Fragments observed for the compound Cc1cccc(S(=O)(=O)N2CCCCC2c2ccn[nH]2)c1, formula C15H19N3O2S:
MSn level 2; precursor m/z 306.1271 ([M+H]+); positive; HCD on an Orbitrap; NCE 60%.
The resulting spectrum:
67.0539 Th / 15 (C5H7+); 80.0491 Th / 21 (C5H6N+); 81.0443 Th / 100 (C4H5N2+); 91.0538 Th / 90 (C7H7+); 107.0600 Th / 23 (C6H7N2+); 109.0644 Th / 55
119.0600 Th / 31 (C7H7N2+); 135.0913 Th / 41 (C8H11N2+)
